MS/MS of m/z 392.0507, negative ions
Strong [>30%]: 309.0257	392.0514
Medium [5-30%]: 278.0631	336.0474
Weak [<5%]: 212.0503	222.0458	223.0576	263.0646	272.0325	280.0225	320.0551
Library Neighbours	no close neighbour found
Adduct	[M-H]-
Neutral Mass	393.0583
Candidate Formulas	C20H12FN3O3S (-0.9 ppm), C16H11F3N5O2P (-5.8 ppm), C23H8FN3O3 (+7.7 ppm); 191 CHNOPSFCl formulas within 10 ppm
Formula	C20H12FN3O3S
Rdbe	16
Smiles	Cc1nnc(N2C(=O)c3oc4ccccc4c(=O)c3C2c2ccc(F)cc2)s1
Instrument	Bruker timsTOF Pro 2
Collision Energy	stepped 20/40/60 eV
Ccs	190.1
